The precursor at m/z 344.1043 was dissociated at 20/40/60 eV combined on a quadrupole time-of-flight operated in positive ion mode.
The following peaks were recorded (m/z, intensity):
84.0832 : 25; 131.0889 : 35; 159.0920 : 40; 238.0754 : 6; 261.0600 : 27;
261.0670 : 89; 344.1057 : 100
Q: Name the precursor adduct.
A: [M+Na]+
Q: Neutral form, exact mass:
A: 321.1147
Q: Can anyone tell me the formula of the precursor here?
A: C15H19N3NaO3S+
Q: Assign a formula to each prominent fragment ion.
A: 261.0670 C11H14N2NaO2S+, 159.0920 C10H11N2+
Q: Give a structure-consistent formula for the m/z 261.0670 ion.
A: C11H14N2NaO2S+
Q: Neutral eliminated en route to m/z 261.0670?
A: C4H5NO
Q: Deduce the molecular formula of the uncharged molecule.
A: C15H19N3O3S
Q: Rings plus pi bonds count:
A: 8
Q: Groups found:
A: aniline nitrogen, sulfonamide, benzene ring
Q: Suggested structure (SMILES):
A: Cc1cc(CNc2cccc3c2CCN(S(C)(=O)=O)C3)no1
